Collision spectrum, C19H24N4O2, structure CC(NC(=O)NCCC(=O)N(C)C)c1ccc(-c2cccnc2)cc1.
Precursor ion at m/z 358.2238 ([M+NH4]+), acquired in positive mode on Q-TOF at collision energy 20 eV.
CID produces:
strong (>30%): 179.1188 [C10H15N2O+] 358.2242
medium (5-30%): 152.1183 180.1152 330.2287
weak (<5%): 164.1205
